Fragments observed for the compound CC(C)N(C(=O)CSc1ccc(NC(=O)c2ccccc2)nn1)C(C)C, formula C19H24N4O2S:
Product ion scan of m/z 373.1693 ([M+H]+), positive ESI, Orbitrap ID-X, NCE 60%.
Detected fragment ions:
58.065 2
95.049 4
105.033 100
141.012 17
169.007 2
244.054 34
272.049 3
